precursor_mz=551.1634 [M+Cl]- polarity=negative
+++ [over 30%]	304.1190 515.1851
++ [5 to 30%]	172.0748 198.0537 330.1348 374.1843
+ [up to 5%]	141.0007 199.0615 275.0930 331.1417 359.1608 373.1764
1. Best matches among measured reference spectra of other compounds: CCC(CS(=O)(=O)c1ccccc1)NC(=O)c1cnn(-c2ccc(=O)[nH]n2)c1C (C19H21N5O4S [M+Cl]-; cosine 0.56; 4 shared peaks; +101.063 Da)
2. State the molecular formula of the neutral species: C27H28N6O3S
3. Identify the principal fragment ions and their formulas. 515.1851 C27H27N6O3S-
4. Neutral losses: ClH (hydrogen chloride) to 515.1851
5. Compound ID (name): bpr1j-097
6. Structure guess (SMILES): CN1CCN(c2ccc(C(=O)Nc3cc(-c4cccc(NS(=O)(=O)c5ccccc5)c4)[nH]n3)cc2)CC1
7. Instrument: Orbitrap ID-X
8. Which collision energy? stepped or merged NCE 15/20/60
